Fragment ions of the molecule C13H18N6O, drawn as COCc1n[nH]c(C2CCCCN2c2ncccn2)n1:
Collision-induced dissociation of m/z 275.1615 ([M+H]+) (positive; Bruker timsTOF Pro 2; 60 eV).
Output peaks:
|mz|rel. int.|
|---:|---:|
|162.1036|0.22|
|148.0880|0.11|
|134.0722|1.00|
|133.0647|0.16|
|120.0561|0.09|
|108.0566|0.47|
|106.0407|0.10|
|79.0301|0.37|
